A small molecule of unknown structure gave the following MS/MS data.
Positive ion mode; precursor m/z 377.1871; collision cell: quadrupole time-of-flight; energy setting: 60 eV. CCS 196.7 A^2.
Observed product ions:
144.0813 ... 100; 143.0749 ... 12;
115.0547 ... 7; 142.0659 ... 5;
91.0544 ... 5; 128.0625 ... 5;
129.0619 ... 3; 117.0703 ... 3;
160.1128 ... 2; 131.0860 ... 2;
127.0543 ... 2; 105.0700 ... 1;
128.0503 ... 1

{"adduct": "[M+H]+", "neutral_mass": "376.1787", "precursor_ion": "C23H25N2O3+", "fragments": "144.0813 C10H10N+, 143.0749 C10H9N+, 142.0659 C10H8N+, 128.0625 C10H8+, 115.0547 C9H7+, 91.0544 C7H7+", "formula": "C23H24N2O3", "rdbe": "13", "groups": "carboxylic acid, amide, benzene ring, indole, piperidine", "smiles": "C(=O)(O)C1(c2ccccc2)CCN(C(=O)Cc2c[nH]c3c(C)cccc23)CC1"}
